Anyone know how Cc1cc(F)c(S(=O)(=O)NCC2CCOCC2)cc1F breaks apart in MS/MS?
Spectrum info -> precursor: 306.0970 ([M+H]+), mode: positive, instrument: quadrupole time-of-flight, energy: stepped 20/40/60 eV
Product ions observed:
Dominant, > 30 %: [220.0245, 190.9982, 127.0361, 99.0810, 81.0703]
Intermediate, 5–30 %: [143.0308, 101.0200, 79.0546]
CCS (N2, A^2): 162.1
